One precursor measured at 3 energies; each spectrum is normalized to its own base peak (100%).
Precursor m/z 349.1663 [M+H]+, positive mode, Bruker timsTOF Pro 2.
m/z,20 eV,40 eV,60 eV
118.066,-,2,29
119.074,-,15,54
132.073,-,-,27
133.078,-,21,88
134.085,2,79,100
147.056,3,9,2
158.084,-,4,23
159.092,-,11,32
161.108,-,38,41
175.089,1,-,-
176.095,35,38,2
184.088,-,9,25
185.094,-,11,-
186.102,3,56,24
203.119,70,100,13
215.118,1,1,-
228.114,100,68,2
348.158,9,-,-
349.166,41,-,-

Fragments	203.119 C12H15N2O+, 186.102 C11H12N3+, 184.088 C11H10N3+, 176.095 C10H12N2O+, 161.108 C10H13N2+, 159.092 C10H11N2+, 158.084 C10H10N2+, 134.085 C8H10N2+
Formula	C20H20N4O2
Smiles	CC(=O)N1CCc2cc(NC(C)c3nnc(-c4ccccc4)o3)ccc21
